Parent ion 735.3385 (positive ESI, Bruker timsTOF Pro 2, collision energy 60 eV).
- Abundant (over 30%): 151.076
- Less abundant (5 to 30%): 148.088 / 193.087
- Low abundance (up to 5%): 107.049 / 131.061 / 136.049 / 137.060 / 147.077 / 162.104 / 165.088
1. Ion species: [2M+H]+
2. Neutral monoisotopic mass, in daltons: 367.1644
3. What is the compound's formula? C19H21N5O3
4. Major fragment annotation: 193.087 C11H13O3+; 151.076 C9H11O2+
5. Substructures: amide; methoxy; benzene ring
6. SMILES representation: COc1ccc(CCC(=O)Nc2cc(-n3cnnn3)ccc2C)cc1OC
